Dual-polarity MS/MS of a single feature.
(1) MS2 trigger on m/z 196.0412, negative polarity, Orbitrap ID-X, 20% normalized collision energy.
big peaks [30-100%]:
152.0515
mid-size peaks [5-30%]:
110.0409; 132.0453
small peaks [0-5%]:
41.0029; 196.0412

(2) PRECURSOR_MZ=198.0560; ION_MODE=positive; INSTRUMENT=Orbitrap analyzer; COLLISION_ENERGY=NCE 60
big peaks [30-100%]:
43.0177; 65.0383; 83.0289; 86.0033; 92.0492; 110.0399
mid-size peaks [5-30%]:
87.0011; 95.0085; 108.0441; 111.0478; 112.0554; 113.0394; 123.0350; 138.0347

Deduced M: 197.0485 from 196.0412 as [M-H]-, 197.0487 from 198.0560 as [M+H]+.
formula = C9H8FNO3
fragments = from the [M-H]- precursor, 152.0515 C8H7FNO-, 132.0453 C8H6NO-, 110.0409 C6H5FN-
smiles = CC(=O)Nc1ccc(F)c(C(=O)O)c1
name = 5-acetamido-2-fluorobenzoic acid
